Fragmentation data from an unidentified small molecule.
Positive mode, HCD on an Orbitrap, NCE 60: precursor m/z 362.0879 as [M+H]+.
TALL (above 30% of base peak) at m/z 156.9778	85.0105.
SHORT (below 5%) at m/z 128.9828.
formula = C18H19NO3S2
smiles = CCOC(=O)C1Cc2ccccc2CN1C(=O)c1ccc(SC)s1
